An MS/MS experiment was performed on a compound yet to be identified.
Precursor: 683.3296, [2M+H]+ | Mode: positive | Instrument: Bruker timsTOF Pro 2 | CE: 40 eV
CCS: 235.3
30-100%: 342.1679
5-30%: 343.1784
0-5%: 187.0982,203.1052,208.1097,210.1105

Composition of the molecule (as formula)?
C16H19N7O2
Give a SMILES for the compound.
c1(=O)n(C)c(N2CCC(Nc3ncnn4cccc34)C2)cc(=O)n1C
